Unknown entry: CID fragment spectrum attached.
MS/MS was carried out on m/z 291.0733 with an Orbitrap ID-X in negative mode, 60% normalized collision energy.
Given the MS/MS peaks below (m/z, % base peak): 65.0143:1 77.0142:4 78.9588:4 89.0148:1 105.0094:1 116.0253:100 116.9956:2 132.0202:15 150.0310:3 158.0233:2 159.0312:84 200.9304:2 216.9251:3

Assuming [M-H]-, subtracting the adduct gives 291.0733 + 1.0073 = 292.0806 Da for the neutral.
24 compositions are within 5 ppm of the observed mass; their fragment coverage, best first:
C12H12N4O5 -0.7 ppm, 95%
C13H13FN4OS +4.0 ppm, 94%
C13H16N4S2 -3.6 ppm, 86%
C10H14F2N4O2S +0.1 ppm, 57%
C8H8F4N8 -0.8 ppm, 48%
Top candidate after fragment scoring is C12H12N4O5 at -0.7 ppm with RDBE 9.
Key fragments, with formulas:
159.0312 C7H3N4O-, loss of an anhydropentose (C5H8O4)
132.0202 C6H2N3O-, loss of C6H9NO4
116.0253 C6H2N3-, loss of C6H9NO5
These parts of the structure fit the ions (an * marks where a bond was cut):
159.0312 *n1cc(C#N)c2c(=O)[nH]cnc21
132.0202 *c1cn(*)c2nc[nH]c(=O)c12
Annotated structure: Jaspamycin (C12H12N4O5), N#Cc1cn(C2OC(CO)C(O)C2O)c2nc[nH]c(=O)c12
Which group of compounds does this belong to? Nucleosides, nucleotides, and analogues / Pyrrolopyrimidine nucleosides and nucleotides
